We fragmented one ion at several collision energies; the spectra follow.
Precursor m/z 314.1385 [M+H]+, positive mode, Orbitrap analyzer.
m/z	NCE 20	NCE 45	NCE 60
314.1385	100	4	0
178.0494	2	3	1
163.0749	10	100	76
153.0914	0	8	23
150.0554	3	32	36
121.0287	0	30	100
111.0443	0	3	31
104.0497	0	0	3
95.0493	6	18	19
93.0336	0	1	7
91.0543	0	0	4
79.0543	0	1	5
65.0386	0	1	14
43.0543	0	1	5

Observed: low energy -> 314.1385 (C18H20NO4+) base peak; high energy -> 121.0287 (C7H5O2+) base peak.
fragments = 163.0749 C10H11O2+; 150.0554 C8H8NO2+; 121.0287 C7H5O2+; 95.0493 C6H7O+; 65.0386 C5H5+
formula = C18H19NO4
smiles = CCCOc1cccc(C(=O)Nc2ccc3c(c2)OCCO3)c1
